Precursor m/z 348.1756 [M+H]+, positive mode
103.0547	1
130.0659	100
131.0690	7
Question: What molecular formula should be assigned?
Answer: C18H25N3O2S
Question: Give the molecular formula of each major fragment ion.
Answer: 130.0659 C9H8N+
Question: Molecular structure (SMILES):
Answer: O=S1(=O)CCN(C2CCN(Cc3cccc4[nH]ccc34)CC2)CC1
Question: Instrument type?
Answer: Bruker timsTOF Pro 2
Question: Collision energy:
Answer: 40 eV
